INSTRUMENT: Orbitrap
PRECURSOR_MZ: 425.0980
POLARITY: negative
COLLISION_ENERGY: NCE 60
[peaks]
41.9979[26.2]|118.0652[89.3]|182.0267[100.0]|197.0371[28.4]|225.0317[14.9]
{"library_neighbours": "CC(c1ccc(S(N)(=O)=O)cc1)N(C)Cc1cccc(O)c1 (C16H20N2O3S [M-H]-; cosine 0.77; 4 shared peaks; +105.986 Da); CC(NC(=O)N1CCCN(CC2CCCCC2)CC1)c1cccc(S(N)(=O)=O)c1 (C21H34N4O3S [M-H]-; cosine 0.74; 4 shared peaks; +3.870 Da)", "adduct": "[M-H]-", "formula": "C22H22N2O3S2", "precursor_ion": "C22H21N2O3S2-", "fragments": "182.0267 C8H8NO2S-, 118.0652 C8H8N-, 41.9979 CNO-", "rdbe": "13", "groups": "amide; sulfonamide; thioether; benzene ring", "smiles": "NS(=O)(=O)c1ccc(CCNC(=O)C(Sc2ccccc2)c2ccccc2)cc1"}
